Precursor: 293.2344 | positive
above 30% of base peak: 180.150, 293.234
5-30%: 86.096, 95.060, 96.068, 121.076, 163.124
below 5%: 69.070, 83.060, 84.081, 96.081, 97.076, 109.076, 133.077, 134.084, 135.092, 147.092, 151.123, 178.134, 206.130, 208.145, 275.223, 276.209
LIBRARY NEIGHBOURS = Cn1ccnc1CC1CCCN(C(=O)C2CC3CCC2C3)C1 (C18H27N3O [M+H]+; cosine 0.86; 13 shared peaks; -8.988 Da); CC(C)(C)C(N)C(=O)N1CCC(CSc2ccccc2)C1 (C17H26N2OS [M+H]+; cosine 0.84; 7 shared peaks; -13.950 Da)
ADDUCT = [M+H]+
CANDIDATE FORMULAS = C13H29FN4O2 (-1.1 ppm), C16H28N4O (+2.8 ppm), C14H33N2O2P (-2.9 ppm), C9H25FN10 (+8.1 ppm), C13H32N4OS (-8.8 ppm); 7 CHNOPSFCl formulas within 10 ppm
FORMULA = C16H28N4O
FRAGMENTS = 180.150 C10H18N3+; 163.124 C10H15N2+; 86.096 C5H12N+
SMILES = CCC(C)C(N)C(=O)N1CCCC(Cc2nccn2C)C1
INSTRUMENT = Bruker timsTOF Pro 2
COLLISION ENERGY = 20/40/60 eV combined
CCS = 171.6
